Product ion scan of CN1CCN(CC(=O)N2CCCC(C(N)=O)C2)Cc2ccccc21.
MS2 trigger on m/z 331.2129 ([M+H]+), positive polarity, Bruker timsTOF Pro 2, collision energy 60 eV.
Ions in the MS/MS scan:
- Big peaks (above 30% of base peak): 117.0589; 118.0659; 130.0661; 131.0729; 132.0809; 134.0973
- Mid-size peaks (5-30%): 91.0553; 105.0707; 119.0734; 120.0814; 144.0816; 146.0973; 147.0942; 160.1002; 175.1241
Collision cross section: 179.4
